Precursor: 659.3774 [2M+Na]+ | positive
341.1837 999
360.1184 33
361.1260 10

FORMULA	C18H26N2O3
RDBE	7
INSTRUMENT	Bruker timsTOF Pro 2
COLLISION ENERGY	stepped 20/40/60 eV
CCS	255.2
